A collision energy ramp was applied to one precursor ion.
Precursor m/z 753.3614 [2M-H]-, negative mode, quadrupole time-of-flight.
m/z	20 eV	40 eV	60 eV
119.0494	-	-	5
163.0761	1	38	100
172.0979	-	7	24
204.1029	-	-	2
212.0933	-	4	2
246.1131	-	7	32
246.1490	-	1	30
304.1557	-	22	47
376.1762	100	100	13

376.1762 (C20H26NO6-) is most intense at low collision energy but is overtaken by 163.0761 (C10H11O2-) at high collision energy.
What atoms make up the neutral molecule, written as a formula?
C20H27NO6
SMILES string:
CC1(C)Cc2cccc(OCC(=O)N(CCC(=O)O)C3CCOCC3)c2O1
